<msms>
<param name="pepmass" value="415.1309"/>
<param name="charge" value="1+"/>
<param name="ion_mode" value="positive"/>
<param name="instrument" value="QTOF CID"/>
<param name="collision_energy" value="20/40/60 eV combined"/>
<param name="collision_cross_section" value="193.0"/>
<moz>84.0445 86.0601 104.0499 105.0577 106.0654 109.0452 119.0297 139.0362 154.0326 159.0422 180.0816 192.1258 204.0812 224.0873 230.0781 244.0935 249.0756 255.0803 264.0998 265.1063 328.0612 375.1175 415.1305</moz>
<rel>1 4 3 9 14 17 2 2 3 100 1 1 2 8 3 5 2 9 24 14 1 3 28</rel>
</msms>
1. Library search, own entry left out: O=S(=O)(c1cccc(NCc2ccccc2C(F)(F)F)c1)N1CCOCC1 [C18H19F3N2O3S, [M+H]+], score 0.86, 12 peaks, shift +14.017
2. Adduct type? [M+H]+
3. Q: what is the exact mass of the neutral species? 414.1225
4. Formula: C19H21F3N2O3S
5. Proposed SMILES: c1cc(NCc2ccccc2C(F)(F)F)cc(S(=O)(=O)N2CCOCC2)c1C
